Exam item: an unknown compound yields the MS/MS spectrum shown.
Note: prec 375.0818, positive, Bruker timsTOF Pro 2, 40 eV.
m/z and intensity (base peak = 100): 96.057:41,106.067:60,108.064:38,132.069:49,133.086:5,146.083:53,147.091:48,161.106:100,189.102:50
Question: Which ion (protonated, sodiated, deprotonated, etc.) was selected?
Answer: [M+H]+
Question: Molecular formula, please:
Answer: C17H19BrN4O
Question: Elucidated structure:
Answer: Cn1nccc1C12CCC(C1)C2C(=O)NCc1cncc(Br)c1
